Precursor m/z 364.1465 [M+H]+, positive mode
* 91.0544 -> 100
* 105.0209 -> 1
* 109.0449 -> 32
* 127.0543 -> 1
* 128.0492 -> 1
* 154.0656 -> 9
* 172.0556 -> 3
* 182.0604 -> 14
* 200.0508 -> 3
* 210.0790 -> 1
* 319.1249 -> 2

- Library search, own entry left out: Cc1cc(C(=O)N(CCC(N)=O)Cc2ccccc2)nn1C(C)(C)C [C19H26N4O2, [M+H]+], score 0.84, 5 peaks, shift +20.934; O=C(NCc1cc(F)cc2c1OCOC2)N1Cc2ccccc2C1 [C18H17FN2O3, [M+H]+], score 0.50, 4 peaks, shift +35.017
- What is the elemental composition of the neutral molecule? C21H18FN3O2
- In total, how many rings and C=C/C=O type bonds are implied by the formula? 14
- Structure, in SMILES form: NC(=O)c1ccc(C(=O)N(Cc2ccccc2)Cc2ccccc2F)cn1
- Compound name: N5-benzyl-N5-[(2-fluorophenyl)methyl]pyridine-2,5-dicarboxamide
- Instrument: Bruker timsTOF Pro 2
- Which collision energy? 40 eV
- CCS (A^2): 187.2
